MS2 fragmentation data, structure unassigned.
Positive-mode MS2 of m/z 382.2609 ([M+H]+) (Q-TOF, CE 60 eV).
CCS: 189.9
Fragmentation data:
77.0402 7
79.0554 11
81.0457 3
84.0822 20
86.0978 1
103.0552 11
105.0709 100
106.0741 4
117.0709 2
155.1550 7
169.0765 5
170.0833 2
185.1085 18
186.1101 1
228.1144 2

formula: C22H31N5O
smiles: O=C(NCc1nccn1CCc1ccccc1)N1CCC(CN2CCCC2)C1
